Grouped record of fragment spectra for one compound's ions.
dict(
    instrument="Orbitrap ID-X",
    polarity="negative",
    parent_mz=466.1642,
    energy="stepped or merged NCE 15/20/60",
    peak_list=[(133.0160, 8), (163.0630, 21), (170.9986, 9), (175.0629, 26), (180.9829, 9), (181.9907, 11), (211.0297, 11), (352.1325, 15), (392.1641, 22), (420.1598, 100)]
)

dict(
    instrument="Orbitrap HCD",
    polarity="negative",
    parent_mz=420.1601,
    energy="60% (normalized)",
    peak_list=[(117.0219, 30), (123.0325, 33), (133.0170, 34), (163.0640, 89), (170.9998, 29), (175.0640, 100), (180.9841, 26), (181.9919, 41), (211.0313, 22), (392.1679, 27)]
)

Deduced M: 421.1660 from 466.1642 as [M+HCOO]-, 421.1674 from 420.1601 as [M-H]-.
- Neutral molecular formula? C20H27N3O5S
- Fragmentation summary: from the [M+HCOO]- precursor, 392.1641 C19H26N3O4S-, 352.1325 C16H22N3O4S-, 181.9907 C7H4NO3S-, 170.9986 C6H5NO3S-, 163.0630 C9H9NO2-
- Name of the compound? 2-ETHYL-6-{[4-(PYRROLIDINE-1-CARBONYL)PIPERIDIN-1-YL]SULFONYL}-3,4-DIHYDRO-2H-1,4-BENZOXAZIN-3-ONE
- Best-matching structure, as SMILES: CCC1Oc2ccc(S(=O)(=O)N3CCC(C(=O)N4CCCC4)CC3)cc2NC1=O
